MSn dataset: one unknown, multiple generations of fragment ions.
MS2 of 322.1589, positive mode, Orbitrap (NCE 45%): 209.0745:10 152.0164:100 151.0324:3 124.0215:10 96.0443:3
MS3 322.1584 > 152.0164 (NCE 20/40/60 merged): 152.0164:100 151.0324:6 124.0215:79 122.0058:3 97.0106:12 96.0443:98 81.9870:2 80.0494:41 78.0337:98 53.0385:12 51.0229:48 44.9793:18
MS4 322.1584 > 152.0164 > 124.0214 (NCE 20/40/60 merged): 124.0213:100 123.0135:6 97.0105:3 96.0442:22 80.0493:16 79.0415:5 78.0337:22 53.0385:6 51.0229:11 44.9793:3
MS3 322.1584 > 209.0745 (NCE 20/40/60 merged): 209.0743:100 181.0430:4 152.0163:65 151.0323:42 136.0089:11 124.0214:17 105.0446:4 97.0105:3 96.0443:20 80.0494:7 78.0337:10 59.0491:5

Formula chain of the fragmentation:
C16H24N3O2S+ -(C9H18N2O)-> C7H6NOS+ -(CO)-> C6H6NS+
C16H24N3O2S+ -(C6H11NO)-> C10H13N2OS+
Selected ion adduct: [M+H]+. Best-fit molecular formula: C16H23N3O2S. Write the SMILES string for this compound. CSc1ncccc1C(=O)N1CCCN(C2CCOC2)CC1.
